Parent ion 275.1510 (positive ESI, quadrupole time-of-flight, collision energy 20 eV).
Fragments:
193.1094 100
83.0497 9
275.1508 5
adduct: [M+H]+
formula: C14H18N4O2
smiles: CCn1c(C)cc2[nH]nc(NC(=O)C3CC3C)c2c1=O
name: (1S,2S)-N-{5-ethyl-6-methyl-4-oxo-1H,4H,5H-pyrazolo[4,3-c]pyridin-3-yl}-2-methylcyclopropane-1-carboxamide
